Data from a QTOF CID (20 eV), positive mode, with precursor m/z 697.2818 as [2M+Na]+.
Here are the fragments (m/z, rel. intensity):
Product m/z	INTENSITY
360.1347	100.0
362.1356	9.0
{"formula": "C16H23N3O3S"}
